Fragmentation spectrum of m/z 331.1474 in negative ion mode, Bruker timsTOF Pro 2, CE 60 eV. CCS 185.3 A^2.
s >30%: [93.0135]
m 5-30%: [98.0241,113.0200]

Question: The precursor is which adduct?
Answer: [M+HCOO]-
Question: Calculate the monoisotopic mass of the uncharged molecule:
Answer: 286.1493
Question: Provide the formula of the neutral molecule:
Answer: C14H20F2N2O2
Question: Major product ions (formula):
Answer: 113.0200 C6H3F2-, 98.0241 C4H4NO2-, 93.0135 C6H2F-
Question: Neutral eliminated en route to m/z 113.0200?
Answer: C9H18N2O4
Question: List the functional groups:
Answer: alcohol; urea; benzene ring; aryl fluoride
Question: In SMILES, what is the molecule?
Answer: C(NC(=O)NCC(C)O)(c1ccc(F)cc1F)C(C)C
